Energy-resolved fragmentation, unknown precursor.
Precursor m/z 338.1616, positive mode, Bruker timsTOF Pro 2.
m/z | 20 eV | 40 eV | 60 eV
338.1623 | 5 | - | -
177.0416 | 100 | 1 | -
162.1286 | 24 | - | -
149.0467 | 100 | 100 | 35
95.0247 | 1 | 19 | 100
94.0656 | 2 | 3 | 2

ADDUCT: [M+H]+
FORMULA: C18H19N5O2
NAME: N-cyclopentyl-2-{4-oxo-4H,5H-pyrazolo[1,5-d][1,2,4]triazin-5-yl}-N-phenylacetamide
SMILES: O=C(Cn1ncn2nccc2c1=O)N(c1ccccc1)C1CCCC1
